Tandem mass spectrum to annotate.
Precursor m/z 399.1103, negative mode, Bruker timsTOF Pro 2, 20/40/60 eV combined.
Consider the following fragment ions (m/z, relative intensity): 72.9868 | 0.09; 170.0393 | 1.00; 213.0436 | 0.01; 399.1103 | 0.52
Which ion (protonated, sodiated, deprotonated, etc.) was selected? [M-H]-. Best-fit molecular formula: C17H19F3N4O2S. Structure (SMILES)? O=C(NCC(C)c1ccc(C(F)(F)F)cc1)Nc1nnc(C2CCCO2)s1.
